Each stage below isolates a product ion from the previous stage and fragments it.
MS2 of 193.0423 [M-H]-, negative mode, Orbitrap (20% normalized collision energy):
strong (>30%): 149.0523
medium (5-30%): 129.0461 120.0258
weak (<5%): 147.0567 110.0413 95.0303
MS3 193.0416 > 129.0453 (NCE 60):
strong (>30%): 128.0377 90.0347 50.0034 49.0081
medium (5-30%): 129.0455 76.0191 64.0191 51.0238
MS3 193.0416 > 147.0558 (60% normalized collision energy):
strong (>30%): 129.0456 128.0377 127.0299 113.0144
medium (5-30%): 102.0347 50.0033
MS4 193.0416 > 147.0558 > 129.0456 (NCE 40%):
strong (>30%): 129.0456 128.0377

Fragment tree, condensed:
C9H6FN2O2- -(CHFO2)-> C8H5N2-
Which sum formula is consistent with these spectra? C9H7FN2O2
Name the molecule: 6-fluoro-1-methyl-1H-indazole-7-carboxylic acid
SMILES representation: Cn1ncc2ccc(F)c(C(=O)O)c21
